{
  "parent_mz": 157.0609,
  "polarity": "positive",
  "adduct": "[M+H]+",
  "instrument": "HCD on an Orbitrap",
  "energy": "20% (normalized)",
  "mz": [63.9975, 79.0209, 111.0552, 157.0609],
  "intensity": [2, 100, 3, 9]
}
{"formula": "C6H8N2O3", "neutral_losses": "CH2O2 (formic acid (or H2O + CO)) to 111.0552", "rdbe": "4", "smiles": "Cn1cncc1C(O)C(=O)O"}
